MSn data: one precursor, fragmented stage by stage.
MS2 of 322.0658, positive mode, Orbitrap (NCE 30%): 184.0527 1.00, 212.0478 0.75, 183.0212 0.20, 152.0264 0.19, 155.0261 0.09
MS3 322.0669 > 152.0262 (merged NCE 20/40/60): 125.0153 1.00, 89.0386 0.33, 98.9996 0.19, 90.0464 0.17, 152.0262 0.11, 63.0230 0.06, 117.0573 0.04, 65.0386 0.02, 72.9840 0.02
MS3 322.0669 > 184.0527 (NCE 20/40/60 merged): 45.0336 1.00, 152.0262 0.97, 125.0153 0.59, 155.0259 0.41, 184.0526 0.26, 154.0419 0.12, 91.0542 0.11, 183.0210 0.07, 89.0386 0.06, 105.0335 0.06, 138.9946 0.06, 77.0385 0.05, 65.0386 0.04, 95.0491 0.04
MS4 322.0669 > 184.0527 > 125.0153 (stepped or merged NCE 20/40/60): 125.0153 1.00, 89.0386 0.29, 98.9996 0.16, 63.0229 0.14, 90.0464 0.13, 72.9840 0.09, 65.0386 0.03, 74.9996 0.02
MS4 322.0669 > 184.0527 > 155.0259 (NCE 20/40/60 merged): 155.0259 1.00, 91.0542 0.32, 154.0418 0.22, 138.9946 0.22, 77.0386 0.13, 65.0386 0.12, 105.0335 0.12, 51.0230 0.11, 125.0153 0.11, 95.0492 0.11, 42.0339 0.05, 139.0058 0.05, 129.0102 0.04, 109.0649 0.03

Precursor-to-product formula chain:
C16H17ClNO2S+ -(C8H10O2S)-> C8H7ClN+
C16H17ClNO2S+ -(C7H6OS)-> C9H11ClNO+ -(C2H5NO)-> C7H6Cl+
C16H17ClNO2S+ -(C7H6OS)-> C9H11ClNO+ -(CH3N)-> C8H8ClO+
Which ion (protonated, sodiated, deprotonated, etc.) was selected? [M+H]+. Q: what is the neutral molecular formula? C16H16ClNO2S. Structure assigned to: clopidogrel. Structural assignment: COC(=O)C(c1ccccc1Cl)N1CCc2sccc2C1.
